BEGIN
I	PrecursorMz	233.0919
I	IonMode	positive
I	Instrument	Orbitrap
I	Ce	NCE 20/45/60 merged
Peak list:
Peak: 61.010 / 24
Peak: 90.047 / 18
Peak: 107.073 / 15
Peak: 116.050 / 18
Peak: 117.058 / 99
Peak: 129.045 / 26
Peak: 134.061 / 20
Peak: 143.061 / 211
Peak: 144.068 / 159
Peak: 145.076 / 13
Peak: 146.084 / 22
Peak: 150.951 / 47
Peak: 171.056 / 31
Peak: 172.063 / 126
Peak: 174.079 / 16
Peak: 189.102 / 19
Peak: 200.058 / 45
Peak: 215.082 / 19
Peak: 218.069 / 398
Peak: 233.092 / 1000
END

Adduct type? [M+H]+
Which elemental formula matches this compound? C12H12N2O3
Identify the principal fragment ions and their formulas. 218.069 C11H10N2O3+; 144.068 C9H8N2+; 143.061 C9H7N2+
Chemical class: Organic acids and derivatives / Carboxylic acids and derivatives
What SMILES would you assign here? O=C(O)c1ccc2c(c1)NC(=O)C1CCCN21
